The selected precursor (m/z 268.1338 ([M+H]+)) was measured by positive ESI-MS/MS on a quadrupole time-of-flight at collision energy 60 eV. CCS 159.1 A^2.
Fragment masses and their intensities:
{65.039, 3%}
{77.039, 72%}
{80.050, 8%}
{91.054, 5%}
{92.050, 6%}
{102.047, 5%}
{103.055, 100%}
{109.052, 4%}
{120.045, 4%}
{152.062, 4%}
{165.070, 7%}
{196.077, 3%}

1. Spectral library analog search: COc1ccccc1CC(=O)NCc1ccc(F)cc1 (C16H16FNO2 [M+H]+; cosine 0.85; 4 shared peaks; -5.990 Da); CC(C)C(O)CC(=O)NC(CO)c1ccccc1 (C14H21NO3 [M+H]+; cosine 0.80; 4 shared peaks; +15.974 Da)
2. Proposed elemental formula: C17H17NO2
3. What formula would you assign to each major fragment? 103.055 C8H7+, 102.047 C8H6+, 92.050 C6H6N+, 80.050 C5H6N+, 77.039 C6H5+
4. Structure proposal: C1(C(=O)Nc2ccccc2OCC)Cc2ccccc21
